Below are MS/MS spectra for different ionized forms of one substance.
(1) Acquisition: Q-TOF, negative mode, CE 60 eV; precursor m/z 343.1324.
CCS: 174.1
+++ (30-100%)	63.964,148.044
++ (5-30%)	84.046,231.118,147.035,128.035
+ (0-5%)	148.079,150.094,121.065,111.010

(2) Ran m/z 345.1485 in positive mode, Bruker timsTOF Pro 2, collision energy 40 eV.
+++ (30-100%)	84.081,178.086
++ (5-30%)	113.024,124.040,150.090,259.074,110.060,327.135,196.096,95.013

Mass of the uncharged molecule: 344.1397 from 343.1324 as [M-H]-, 344.1412 from 345.1485 as [M+H]+.
formula	C15H24N2O5S
fragments	from the [M-H]- precursor, 231.118 C10H19N2O2S-; 148.044 C5H10NO2S-; 147.035 C5H9NO2S-; 84.046 C4H6NO-; 63.964 O2S-
smiles	O=C(O)C1CC1C(=O)N1CCCC(S(=O)(=O)NC2CCCC2)C1
